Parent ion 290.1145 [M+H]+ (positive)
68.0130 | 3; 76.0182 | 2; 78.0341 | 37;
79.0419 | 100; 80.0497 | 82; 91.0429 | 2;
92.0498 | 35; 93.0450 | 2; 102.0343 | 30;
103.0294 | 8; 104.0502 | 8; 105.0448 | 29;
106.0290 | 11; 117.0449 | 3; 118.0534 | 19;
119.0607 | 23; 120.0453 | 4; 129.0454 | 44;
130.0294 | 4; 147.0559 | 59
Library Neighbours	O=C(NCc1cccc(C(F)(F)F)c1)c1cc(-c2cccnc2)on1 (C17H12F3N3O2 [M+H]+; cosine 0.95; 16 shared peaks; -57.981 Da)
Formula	C14H15N3O4
Fragments	147.0559 C8H7N2O+, 129.0454 C8H5N2+, 80.0497 C5H6N+, 79.0419 C5H5N+, 78.0341 C5H4N+
Smiles	N(C(=O)c1cc(-c2cccnc2)on1)C(C(=O)O)C(C)C
Instrument	Bruker timsTOF Pro 2
Collision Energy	60 eV
Ccs	181.1
